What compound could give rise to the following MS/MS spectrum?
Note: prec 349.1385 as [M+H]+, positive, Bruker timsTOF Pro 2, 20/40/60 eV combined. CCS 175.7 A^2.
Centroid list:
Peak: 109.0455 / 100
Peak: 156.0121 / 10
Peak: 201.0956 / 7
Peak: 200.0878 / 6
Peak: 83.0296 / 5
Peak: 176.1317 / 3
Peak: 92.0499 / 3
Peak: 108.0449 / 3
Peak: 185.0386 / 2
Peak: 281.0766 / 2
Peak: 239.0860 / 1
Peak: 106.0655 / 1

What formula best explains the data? C18H21FN2O2S
What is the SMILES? O=S(=O)(NC1CCCC1)c1ccc(NCc2ccc(F)cc2)cc1
